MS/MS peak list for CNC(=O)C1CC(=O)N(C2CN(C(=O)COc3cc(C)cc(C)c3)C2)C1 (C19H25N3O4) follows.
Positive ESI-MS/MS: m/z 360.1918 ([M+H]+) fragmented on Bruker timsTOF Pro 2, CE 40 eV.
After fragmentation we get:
(95.050 98) = C6H7O+
(96.081 389) = C6H10N+
(97.077 236) = C5H9N2+
(98.060 114) = C5H8NO+
(105.070 380) = C8H9+
(107.086 76) = C8H11+
(114.055 163) = C5H8NO2+
(122.061 155) = C7H8NO+
(124.076 122) = C7H10NO+
(126.055 1000) = C6H8NO2+
(135.081 477) = C9H11O+
(140.071 209) = C7H10NO2+
(152.071 106) = C8H10NO2+
(155.082 72) = C7H11N2O2+
(181.098 323) = C9H13N2O2+
(199.108 150) = C9H15N2O3+
